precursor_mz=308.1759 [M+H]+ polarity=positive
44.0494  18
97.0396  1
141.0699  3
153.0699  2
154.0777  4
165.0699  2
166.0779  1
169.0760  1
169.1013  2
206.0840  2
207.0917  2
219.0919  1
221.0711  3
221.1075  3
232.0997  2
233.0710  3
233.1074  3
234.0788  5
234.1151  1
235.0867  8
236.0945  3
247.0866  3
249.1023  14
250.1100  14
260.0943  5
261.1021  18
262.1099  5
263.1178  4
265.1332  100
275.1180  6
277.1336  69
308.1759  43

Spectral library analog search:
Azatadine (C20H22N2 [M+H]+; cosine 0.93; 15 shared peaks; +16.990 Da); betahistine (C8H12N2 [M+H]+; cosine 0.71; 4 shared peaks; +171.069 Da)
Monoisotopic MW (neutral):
307.1685
Anyone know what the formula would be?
C19H21N3O
Write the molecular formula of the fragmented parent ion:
C19H22N3O+
Assigned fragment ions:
277.1336 C18H17N2O+, 265.1332 C17H17N2O+, 44.0494 C2H6N+
Superclass/class:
Organoheterocyclic compounds / Benzazepines
Suggested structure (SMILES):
CN1CCC(=C2c3ccccc3CCn3c(C=O)cnc32)CC1
Best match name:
Alcaftadine
Which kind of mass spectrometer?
Orbitrap ID-X
Which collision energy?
stepped or merged NCE 20/30/60
